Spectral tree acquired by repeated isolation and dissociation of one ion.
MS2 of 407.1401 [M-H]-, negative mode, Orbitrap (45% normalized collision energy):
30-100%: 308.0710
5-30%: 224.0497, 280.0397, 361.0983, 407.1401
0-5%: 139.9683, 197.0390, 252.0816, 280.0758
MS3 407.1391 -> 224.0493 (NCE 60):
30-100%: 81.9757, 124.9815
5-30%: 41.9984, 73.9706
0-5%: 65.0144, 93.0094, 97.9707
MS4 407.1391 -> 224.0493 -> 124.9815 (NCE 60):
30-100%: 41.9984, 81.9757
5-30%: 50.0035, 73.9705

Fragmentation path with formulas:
C18H23N4O5S- -(C9H13NO3)-> C9H10N3O2S-
FORMULA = C18H24N4O5S
SMILES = CCCCn1c(=O)[nH]c2c(C(=O)N3CCC(C(=O)OCC)CC3)snc2c1=O
